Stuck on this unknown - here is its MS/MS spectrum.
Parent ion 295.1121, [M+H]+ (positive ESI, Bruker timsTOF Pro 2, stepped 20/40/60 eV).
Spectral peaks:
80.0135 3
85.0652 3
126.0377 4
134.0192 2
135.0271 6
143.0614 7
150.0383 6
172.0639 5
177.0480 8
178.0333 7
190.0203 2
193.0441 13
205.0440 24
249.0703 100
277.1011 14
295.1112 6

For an [M+H]+ ion, the uncharged species has mass 295.1121 - 1.0073 = 294.1048 Da.
We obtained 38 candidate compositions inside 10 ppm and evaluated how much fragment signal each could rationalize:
C14H18N2O3S +3.4 ppm, 96%
C12H20FO5P +5.4 ppm, 81%
C8H19N6O2PS +6.9 ppm, 96%
Candidate C14H18N2O3S preferred (+3.4 ppm, RDBE 7); candidates such as C8H19N6O2PS achieve the same coverage only with more heteroatom kinds.
Subformula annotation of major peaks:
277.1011 C14H17N2O2S+, loss of water (H2O)
249.0703 C12H13N2O2S+, loss of ethanol (C2H6O)
205.0440 C10H9N2OS+, loss of C4H10O2
193.0441 C9H9N2OS+, loss of C5H10O2
177.0480 C9H9N2S+, loss of C5H10O3
Cleaved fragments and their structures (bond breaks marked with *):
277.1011 *C(COCC)Cn1nc(-c2ccc(C)s2)ccc1=O
249.0703 *CC(O)Cn1nc(-c2ccc(C)s2)ccc1=O
205.0440 *Cn1nc(-c2ccc(C)s2)ccc1=O
193.0441 *n1nc(-c2ccc(C)s2)ccc1=O
This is 2-(3-ethoxy-2-hydroxypropyl)-6-(5-methylthiophen-2-yl)-2,3-dihydropyridazin-3-one (C14H18N2O3S): CCOCC(O)Cn1nc(-c2ccc(C)s2)ccc1=O
